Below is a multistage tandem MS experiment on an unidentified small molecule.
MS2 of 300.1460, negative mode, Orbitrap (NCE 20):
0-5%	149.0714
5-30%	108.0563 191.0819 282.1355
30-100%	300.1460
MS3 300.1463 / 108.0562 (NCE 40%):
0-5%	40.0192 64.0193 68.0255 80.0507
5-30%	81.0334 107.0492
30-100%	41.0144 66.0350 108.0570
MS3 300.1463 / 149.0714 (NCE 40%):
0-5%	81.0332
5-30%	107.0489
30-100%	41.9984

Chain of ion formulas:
C15H18N5O2-, minus C10H12N2O2 gives C5H6N3-
C15H18N5O2-, minus C7H9N3O gives C8H9N2O-
1. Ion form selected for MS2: [M-H]-
2. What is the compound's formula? C15H19N5O2
3. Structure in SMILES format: CCc1cnccc1C(=O)NCC1CCC(c2ncn[nH]2)O1
